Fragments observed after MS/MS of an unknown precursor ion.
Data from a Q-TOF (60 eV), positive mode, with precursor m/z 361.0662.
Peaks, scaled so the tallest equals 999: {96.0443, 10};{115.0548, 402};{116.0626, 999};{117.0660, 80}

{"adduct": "[M+H]+", "formula": "C16H17BrN4O", "smiles": "O=C(N1CCC(n2cncn2)C1)C1(c2ccccc2Br)CC1", "name": "1-{1-[1-(2-bromophenyl)cyclopropanecarbonyl]pyrrolidin-3-yl}-1H-1,2,4-triazole"}
